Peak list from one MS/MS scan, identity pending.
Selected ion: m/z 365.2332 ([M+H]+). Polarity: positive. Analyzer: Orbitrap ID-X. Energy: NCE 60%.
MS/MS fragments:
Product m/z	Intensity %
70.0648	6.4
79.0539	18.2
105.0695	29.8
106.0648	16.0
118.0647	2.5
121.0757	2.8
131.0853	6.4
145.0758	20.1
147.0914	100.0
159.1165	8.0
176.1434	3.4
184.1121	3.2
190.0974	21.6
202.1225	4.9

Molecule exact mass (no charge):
364.2263
Write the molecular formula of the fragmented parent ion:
C22H29N4O+
Key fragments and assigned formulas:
190.0974 C10H12N3O+, 147.0914 C9H11N2+, 105.0695 C8H9+
Which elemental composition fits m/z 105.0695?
C8H9+
Which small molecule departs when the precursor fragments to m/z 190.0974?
C12H17N
Which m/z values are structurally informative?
70.0648 = pyrrolinium (proline/pyrrolidine immonium)
Identify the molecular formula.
C22H28N4O
Rings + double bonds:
11
Key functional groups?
urea, benzene ring, pyrrolidine, pyrimidine
Q: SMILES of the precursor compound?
Cc1ccc(CC2CCCN2C(=O)NC2CCCc3nc(C)ncc32)cc1
